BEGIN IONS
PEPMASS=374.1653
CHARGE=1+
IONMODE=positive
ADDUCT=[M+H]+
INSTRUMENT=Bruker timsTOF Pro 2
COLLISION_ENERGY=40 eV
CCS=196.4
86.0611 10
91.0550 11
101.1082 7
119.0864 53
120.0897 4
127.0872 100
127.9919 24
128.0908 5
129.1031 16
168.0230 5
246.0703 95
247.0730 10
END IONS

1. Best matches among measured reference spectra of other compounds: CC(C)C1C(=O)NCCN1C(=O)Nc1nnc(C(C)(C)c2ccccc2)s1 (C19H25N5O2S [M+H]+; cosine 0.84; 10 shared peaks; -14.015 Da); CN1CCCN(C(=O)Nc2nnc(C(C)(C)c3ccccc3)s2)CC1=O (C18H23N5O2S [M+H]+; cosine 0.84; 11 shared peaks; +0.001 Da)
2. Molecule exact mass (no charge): 373.1572
3. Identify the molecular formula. C18H23N5O2S
4. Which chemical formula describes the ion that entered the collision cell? C18H24N5O2S+
5. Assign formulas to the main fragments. 246.0703 C12H12N3OS+; 129.1031 C6H13N2O+; 127.9919 C3H2N3OS+; 127.0872 C6H11N2O+; 119.0864 C9H11+
6. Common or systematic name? 2,4-dimethyl-3-oxo-N-[5-(2-phenylpropan-2-yl)-1,3,4-thiadiazol-2-yl]piperazine-1-carboxamide
7. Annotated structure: c1cccc(C(C)(C)c2nnc(NC(=O)N3CCN(C)C(=O)C3C)s2)c1
